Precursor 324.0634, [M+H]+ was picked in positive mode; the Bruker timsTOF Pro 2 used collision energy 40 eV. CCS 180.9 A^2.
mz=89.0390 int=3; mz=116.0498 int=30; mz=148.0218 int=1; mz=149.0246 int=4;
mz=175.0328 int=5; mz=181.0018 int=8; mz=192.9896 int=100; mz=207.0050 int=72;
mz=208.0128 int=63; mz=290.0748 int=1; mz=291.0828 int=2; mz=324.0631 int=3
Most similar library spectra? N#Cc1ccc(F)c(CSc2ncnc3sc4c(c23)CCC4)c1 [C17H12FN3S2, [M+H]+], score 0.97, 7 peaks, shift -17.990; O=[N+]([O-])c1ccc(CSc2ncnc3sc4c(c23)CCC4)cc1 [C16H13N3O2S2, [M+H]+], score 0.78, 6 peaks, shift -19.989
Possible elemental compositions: C17H13N3S2 (+3.2 ppm), C8H16F3N3O3S2 (-7.4 ppm), C16H12F3NOS (-9.4 ppm); 82 CHNOPSFCl formulas within 10 ppm
State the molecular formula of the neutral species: C17H13N3S2
Peak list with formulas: 208.0128 C9H8N2S2+, 207.0050 C9H7N2S2+, 192.9896 C8H5N2S2+, 175.0328 C9H7N2S+, 116.0498 C8H6N+, 89.0390 C7H5+
What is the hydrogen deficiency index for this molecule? 13
SMILES: c1nc(SCc2ccc(C#N)cc2)c2c3c(sc2n1)CCC3
Library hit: 4-({7-thia-9,11-diazatricyclo[6.4.0.0,2,6]dodeca-1(12),2(6),8,10-tetraen-12-ylsulfanyl}methyl)benzonitrile
